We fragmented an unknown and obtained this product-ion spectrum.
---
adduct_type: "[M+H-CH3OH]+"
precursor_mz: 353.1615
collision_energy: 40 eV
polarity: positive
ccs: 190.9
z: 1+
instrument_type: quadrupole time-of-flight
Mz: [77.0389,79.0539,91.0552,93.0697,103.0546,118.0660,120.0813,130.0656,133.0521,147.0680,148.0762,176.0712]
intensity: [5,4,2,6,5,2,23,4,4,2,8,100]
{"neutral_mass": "384.1798", "formula": "C20H24N4O4", "smiles": "CCCc1c(C(=O)Nc2cccc(N3CCNC3=O)c2)[nH]c(C)c1C(=O)OC"}
